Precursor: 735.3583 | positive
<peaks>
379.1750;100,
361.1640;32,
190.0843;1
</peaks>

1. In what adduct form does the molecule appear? [2M+Na]+
2. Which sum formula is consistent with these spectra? C19H24N4O3
3. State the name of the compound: N-[3-(2-methoxyphenyl)-1H-pyrazol-5-yl]-3-methyl-2-(2-oxopyrrolidin-1-yl)butanamide
4. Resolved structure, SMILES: COc1ccccc1-c1cc(NC(=O)C(C(C)C)N2CCCC2=O)n[nH]1
5. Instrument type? Bruker timsTOF Pro 2
6. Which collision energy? 60 eV
7. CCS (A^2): 271.9
